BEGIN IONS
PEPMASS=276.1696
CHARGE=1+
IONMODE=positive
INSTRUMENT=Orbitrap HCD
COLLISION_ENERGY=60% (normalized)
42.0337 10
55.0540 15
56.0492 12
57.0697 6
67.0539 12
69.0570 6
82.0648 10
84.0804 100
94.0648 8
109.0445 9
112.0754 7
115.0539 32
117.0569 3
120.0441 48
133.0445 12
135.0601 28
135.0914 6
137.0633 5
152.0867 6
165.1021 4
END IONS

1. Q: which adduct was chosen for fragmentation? [M+H]+
2. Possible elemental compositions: C10H22ClN7 (-0.7 ppm), C10H21F4N3O (+0.9 ppm), C8H18FN9O (+1.8 ppm), C15H21N3O2 (-3.8 ppm)
3. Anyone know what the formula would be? C15H21N3O2
4. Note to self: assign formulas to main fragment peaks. 120.0441 C7H6NO+; 84.0804 C5H10N+; 55.0540 C4H7+
